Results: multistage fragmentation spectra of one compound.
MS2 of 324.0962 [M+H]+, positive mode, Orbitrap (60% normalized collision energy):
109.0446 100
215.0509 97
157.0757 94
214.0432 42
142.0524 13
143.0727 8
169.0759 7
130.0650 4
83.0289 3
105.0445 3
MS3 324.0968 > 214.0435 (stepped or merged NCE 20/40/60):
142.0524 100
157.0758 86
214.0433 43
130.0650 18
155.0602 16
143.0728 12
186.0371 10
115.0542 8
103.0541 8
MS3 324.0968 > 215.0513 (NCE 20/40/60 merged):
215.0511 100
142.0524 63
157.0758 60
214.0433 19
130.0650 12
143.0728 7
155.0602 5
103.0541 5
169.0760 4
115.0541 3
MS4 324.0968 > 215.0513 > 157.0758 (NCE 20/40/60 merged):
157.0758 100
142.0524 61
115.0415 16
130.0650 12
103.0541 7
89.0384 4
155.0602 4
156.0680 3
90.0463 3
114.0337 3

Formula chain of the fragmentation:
C18H15FN3S+ -(C7H7F)-> C11H8N3S+
C18H15FN3S+ -(C7H6F)-> C11H9N3S+
Formula: C18H14FN3S
Smiles: Cc1cc2nnc(SCc3ccccc3F)n2c2ccccc12
